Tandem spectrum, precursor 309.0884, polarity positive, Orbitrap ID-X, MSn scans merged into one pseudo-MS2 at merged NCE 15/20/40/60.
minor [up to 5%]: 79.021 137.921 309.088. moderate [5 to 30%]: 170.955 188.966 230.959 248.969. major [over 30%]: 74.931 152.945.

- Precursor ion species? [M+Na]+
- Exact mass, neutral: 286.0987
- Deduce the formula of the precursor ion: C12H18N2NaO4S+
- What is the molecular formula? C12H18N2O4S
- Unsaturation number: 5
- Proposed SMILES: CC1CCCN(S(=O)(=O)c2cc(C(=O)O)n(C)c2)C1
- Identify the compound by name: 1-METHYL-4-[(3-METHYLPIPERIDIN-1-YL)SULFONYL]-1H-PYRROLE-2-CARBOXYLIC ACID
